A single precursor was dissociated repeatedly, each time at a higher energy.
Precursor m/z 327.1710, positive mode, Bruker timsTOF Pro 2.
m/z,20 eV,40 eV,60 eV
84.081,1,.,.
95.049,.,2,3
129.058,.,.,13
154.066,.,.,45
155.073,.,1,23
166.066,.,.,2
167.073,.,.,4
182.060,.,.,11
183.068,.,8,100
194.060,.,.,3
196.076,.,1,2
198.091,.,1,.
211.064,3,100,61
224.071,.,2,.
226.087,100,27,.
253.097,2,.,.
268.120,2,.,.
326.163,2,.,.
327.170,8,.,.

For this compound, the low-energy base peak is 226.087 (C14H12NO2+) and the high-energy base peak is 183.068 (C12H9NO+).
- Adduct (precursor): [M+H]+
- Peak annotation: 226.087 C14H12NO2+; 211.064 C13H9NO2+; 183.068 C12H9NO+; 182.060 C12H8NO+; 155.073 C11H9N+; 154.066 C11H8N+; 129.058 C9H7N+
- Empirical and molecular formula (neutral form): C19H22N2O3
- SMILES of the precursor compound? COc1ccccc1Nc1ccccc1C(=O)NC1CC(CO)C1
